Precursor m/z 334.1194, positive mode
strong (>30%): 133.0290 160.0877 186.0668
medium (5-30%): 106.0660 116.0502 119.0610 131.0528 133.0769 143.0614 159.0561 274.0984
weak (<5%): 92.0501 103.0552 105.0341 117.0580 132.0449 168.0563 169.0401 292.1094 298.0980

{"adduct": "[M+H]+", "candidate_formulas": "C19H15N3O3 (+2.3 ppm), C16H22ClF2NS (-2.5 ppm), C13H20ClN3O5 (+8.9 ppm); 69 CHNOPSFCl formulas within 10 ppm", "formula": "C19H15N3O3", "smiles": "O=C(CC1OC(=O)c2ccccc21)Nc1ccnn1-c1ccccc1", "instrument": "Bruker timsTOF Pro 2", "collision_energy": "40 eV", "ccs": "174.0"}
